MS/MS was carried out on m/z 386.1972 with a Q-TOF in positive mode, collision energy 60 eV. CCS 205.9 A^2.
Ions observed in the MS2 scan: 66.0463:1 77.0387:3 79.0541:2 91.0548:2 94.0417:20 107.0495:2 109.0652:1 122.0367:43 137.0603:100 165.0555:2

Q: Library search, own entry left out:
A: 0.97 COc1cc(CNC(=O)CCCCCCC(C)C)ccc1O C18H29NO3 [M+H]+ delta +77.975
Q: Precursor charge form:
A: [M+H]+
Q: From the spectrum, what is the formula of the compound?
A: C22H27NO5
Q: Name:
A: N-{[4-(cyclopentyloxy)-3-methoxyphenyl]methyl}-3,5-dimethoxybenzamide
Q: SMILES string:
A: COc1cc(OC)cc(C(=O)NCc2ccc(OC3CCCC3)c(OC)c2)c1
